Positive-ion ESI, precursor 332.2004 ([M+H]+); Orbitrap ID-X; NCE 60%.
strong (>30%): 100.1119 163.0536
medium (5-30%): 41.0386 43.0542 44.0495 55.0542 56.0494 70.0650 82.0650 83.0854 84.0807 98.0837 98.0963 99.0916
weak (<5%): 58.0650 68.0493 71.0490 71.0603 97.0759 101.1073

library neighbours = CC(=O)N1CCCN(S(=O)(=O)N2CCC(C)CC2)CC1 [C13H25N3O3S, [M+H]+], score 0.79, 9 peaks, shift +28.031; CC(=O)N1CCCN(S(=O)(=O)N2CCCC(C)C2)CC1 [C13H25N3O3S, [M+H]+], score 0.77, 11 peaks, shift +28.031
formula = C15H29N3O3S
fragments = 163.0536 C5H11N2O2S+; 100.1119 C6H14N+; 99.0916 C5H11N2+
diagnostic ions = 84.0807 = tetrahydropyridinium (piperidine type)
smiles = CC(C)C(=O)N1CCCN(S(=O)(=O)N2CCCCC2C)CC1
